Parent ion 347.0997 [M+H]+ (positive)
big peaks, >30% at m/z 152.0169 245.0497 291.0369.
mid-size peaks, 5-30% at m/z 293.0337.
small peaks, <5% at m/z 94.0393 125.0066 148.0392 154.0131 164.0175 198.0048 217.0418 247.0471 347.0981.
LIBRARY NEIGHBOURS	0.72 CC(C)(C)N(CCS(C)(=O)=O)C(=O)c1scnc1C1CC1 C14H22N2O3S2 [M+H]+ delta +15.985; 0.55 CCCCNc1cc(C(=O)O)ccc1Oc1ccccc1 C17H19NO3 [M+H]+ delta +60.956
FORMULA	C16H18N4OS2
FRAGMENTS	291.0369 C12H11N4OS2+, 245.0497 C11H9N4OS+
SMILES	CC(C)(C)n1cc(-c2nc3sc4c(c3c(=O)[nH]2)CCSC4)cn1
INSTRUMENT	Bruker timsTOF Pro 2
COLLISION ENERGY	40 eV
CCS	188.2
